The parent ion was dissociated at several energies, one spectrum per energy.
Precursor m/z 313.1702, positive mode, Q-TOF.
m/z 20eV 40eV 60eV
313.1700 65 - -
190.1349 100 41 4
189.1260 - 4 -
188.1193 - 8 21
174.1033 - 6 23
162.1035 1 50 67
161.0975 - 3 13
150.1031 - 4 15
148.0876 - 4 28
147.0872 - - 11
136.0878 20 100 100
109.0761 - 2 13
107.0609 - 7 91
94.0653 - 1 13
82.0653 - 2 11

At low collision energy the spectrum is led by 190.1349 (C11H16N3+); at high energy, 136.0878 (C7H10N3+) takes over.
adduct	[M+H]+
fragments	190.1349 C11H16N3+, 188.1193 C11H14N3+, 174.1033 C10H12N3+, 162.1035 C9H12N3+, 150.1031 C8H12N3+, 148.0876 C8H10N3+, 136.0878 C7H10N3+, 109.0761 C6H9N2+
formula	C14H24N4O2S
smiles	CCS(=O)(=O)N(C)C1CCN(c2nc(C)cc(C)n2)CC1
